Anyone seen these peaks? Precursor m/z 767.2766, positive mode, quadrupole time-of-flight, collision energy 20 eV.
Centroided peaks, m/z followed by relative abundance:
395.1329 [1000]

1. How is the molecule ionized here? [2M+Na]+
2. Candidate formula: C18H20N4O5
3. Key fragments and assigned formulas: 395.1329 C18H20N4NaO5+
